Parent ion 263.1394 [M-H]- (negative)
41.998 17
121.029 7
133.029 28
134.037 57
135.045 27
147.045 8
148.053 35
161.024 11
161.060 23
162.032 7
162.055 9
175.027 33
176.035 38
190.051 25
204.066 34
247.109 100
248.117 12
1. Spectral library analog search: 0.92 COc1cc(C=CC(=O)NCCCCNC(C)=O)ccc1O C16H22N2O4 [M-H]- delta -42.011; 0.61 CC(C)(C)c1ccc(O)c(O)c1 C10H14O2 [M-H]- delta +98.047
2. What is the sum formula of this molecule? C14H20N2O3
3. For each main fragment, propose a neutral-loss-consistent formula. 247.109 C13H15N2O3-; 204.066 C11H10NO3-; 176.035 C9H6NO3-; 148.053 C9H8O2-; 134.037 C8H6O2-
4. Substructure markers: 41.998 = cyanate
5. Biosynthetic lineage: Alkaloids / Ornithine alkaloids
6. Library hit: Feruloylputrescine
7. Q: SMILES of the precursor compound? COc1cc(C=CC(=O)NCCCCN)ccc1O
8. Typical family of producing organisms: Solanaceae
9. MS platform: Orbitrap ID-X
10. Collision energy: NCE 60%
